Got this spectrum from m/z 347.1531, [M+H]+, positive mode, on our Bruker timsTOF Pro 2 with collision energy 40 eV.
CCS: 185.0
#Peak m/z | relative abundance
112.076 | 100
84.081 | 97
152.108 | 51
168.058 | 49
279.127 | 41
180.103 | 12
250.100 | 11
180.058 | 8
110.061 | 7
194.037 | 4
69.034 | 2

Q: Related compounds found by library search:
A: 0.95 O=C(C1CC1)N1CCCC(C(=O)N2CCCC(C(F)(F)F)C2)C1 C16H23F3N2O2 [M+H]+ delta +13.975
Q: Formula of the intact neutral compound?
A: C19H23ClN2O2
Q: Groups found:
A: amide, benzene ring, piperidine, aryl chloride
Q: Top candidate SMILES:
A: O=C(C1CCCN(C(=O)C2CC2)C1)N1CCc2ccc(Cl)cc2C1
